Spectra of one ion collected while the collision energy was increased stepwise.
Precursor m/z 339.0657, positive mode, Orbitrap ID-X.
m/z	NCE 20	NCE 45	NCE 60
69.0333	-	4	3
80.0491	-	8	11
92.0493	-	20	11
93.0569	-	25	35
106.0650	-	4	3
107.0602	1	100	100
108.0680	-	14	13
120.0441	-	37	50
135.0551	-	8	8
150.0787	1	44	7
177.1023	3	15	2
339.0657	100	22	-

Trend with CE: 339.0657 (C16H17Cl2N2O2+) dominant early, 107.0602 (C6H7N2+) dominant late.
{"adduct": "[M+H]+", "fragments": "177.1023 C10H13N2O+; 150.0787 C8H10N2O+; 120.0441 C7H6NO+; 108.0680 C6H8N2+; 107.0602 C6H7N2+; 93.0569 C6H7N+; 92.0493 C6H6N+; 80.0491 C5H6N+", "formula": "C16H16Cl2N2O2", "name": "4-(2,4-dichlorophenoxy)-N-(pyridin-4-ylmethyl)butanamide", "smiles": "O=C(CCCOc1ccc(Cl)cc1Cl)NCc1ccncc1"}
